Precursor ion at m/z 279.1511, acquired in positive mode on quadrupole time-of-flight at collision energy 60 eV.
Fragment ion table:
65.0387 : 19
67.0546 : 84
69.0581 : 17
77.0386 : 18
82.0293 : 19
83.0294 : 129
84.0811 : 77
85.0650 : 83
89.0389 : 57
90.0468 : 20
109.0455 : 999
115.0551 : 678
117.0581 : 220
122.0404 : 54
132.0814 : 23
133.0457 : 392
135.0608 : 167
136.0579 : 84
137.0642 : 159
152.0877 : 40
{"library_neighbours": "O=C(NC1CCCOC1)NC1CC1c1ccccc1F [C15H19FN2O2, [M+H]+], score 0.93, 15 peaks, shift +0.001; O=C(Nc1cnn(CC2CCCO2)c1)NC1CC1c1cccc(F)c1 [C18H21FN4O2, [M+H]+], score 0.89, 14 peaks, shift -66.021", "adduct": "[M+H]+", "formula": "C15H19FN2O2", "fragments": "137.0642 C8H8FN+; 136.0579 C8H7FN+; 135.0608 C9H8F+; 133.0457 C9H6F+; 109.0455 C7H6F+", "groups": "urea, benzene ring, aryl fluoride", "name": "3-[2-(2-fluorophenyl)cyclopropyl]-1-[(oxolan-2-yl)methyl]urea", "smiles": "O=C(NCC1CCCO1)NC1CC1c1ccccc1F"}
